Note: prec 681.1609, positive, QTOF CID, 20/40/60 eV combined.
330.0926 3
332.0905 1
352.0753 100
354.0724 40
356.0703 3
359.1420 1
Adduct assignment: [2M+Na]+. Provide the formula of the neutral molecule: C15H20ClNO3S.
